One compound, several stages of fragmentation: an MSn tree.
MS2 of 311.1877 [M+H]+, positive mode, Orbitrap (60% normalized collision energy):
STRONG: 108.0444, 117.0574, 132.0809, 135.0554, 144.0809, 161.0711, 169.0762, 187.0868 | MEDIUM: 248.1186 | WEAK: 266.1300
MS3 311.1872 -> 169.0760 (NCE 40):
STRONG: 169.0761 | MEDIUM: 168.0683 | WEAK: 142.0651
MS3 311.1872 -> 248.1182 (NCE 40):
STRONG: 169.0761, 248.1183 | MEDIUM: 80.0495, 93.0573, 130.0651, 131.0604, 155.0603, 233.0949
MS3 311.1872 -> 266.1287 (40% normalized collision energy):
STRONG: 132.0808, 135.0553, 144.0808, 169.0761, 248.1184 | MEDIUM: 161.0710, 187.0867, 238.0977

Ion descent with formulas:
C18H23N4O+ -(C7H14N2O)-> C11H9N2+
C18H23N4O+ -(C2H9NO)-> C16H14N3+
C18H23N4O+ -(C2H7N)-> C16H16N3O+
1. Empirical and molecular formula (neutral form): C18H22N4O
2. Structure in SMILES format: CN(C)C(=O)c1cccnc1N1CCC(c2ccccn2)CC1
